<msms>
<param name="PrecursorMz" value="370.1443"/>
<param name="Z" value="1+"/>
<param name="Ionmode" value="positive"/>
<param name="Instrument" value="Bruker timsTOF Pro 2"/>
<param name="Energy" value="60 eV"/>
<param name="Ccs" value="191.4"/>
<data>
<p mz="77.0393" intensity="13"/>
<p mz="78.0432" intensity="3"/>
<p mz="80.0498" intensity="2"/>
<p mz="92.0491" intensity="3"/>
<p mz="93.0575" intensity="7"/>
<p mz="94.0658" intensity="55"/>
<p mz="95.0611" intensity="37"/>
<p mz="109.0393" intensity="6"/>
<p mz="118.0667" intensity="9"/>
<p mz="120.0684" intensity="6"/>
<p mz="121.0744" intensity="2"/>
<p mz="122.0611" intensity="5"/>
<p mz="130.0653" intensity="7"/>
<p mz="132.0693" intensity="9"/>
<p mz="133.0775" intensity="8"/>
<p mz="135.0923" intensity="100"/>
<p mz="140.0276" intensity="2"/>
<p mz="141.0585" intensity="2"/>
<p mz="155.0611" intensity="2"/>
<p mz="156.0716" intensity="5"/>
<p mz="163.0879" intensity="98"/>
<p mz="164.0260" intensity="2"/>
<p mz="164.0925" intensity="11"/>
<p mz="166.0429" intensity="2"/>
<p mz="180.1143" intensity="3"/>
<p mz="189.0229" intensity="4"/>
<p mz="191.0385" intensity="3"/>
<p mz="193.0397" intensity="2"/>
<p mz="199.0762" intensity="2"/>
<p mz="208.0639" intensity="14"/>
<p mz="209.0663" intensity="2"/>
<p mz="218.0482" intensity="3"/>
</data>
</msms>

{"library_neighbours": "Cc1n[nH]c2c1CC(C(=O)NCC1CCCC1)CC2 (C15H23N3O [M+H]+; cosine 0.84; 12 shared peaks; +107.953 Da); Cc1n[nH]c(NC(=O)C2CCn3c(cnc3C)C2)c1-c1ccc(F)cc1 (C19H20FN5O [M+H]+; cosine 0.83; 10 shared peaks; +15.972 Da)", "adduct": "[M+H]+", "formula": "C19H20ClN5O", "precursor_ion": "C19H21ClN5O+", "fragments": "135.0923 C8H11N2+, 95.0611 C5H7N2+, 94.0658 C6H8N+", "groups": "amide, benzene ring, imidazole, pyrazole, aryl chloride", "smiles": "C1CC(C(=O)Nc2n[nH]c(C)c2-c2ccc(Cl)cc2)Cc2cnc(C)n21"}
